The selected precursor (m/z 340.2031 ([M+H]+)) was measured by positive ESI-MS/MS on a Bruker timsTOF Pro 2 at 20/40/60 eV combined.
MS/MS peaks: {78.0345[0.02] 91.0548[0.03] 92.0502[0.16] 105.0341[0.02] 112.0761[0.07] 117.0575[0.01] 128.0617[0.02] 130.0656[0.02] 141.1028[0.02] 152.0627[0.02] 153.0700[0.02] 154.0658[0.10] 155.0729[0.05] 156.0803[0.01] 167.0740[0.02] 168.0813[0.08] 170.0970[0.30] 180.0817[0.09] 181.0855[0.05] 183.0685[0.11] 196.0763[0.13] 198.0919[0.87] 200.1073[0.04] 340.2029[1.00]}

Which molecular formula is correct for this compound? C20H25N3O2. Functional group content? tertiary amine; benzene ring; pyridine; morpholine; pyrrolidine. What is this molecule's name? 2-{[3-({4-methyl-octahydropyrrolo[3,4-b][1,4]oxazin-6-yl}methyl)phenoxy]methyl}pyridine. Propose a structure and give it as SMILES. C(Oc1cccc(CN2CC3OCCN(C)C3C2)c1)c1ccccn1.
